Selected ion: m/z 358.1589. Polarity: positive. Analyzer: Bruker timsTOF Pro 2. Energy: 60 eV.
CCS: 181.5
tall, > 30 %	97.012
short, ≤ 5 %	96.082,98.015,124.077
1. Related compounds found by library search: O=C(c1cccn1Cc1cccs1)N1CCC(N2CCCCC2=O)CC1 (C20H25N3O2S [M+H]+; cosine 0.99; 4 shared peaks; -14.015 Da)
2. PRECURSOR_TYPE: [M+H]+
3. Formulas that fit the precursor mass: C12H23N9S2 (-0.4 ppm), C19H23N3O2S (+1.5 ppm), C14H18F3N7O (-2.4 ppm), C18H28ClNO2S (-3.7 ppm), C17H22F3N3S (+8.3 ppm); 68 CHNOPSFCl formulas within 10 ppm
4. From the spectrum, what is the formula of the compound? C19H23N3O2S
5. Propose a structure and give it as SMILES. O=C(c1cccn1Cc1cccs1)N1CCC(N2CCCC2=O)CC1
6. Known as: 1-(1-{1-[(thiophen-2-yl)methyl]-1H-pyrrole-2-carbonyl}piperidin-4-yl)pyrrolidin-2-one
